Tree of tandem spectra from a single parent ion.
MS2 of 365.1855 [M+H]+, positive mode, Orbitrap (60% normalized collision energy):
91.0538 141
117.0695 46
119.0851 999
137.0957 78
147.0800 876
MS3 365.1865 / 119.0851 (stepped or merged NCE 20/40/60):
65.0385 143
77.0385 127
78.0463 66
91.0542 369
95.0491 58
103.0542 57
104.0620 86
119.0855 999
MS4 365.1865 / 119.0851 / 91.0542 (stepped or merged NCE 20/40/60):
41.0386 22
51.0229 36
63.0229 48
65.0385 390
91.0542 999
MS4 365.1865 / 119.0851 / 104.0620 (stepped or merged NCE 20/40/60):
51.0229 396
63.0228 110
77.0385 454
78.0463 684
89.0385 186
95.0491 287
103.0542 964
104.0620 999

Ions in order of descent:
C22H25N2O3+, minus C13H14N2O3 gives C9H11+, minus C2H4 gives C7H7+
C22H25N2O3+, minus C13H14N2O3 gives C9H11+, minus CH3 gives C8H8+
- What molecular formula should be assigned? C22H24N2O3
- What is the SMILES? COC(=O)C(Cc1c[nH]c2ccccc12)NC(=O)c1c(C)cc(C)cc1C
